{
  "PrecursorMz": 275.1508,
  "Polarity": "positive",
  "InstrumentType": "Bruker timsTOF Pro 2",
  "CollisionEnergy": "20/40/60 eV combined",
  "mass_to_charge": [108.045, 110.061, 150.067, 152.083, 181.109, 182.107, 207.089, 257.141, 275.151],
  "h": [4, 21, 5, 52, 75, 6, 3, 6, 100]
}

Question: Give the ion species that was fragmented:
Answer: [M+H]+
Question: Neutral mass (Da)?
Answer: 274.1430
Question: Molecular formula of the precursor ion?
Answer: C14H19N4O2+
Question: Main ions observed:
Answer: 257.141 C14H17N4O+, 181.109 C8H13N4O+, 152.083 C7H10N3O+, 150.067 C7H8N3O+, 110.061 C6H8NO+
Question: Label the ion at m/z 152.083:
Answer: C7H10N3O+
Question: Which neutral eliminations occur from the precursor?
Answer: H2O (water) to 257.141
Question: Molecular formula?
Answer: C14H18N4O2
Question: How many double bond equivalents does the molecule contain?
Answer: 8
Question: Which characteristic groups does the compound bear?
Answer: amide, phenol, aniline nitrogen, pyrrolidine, pyrimidine
Question: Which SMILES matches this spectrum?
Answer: C1=CCC(C(=O)N2CCC(c3cc(O)nc(N)n3)C2)C1
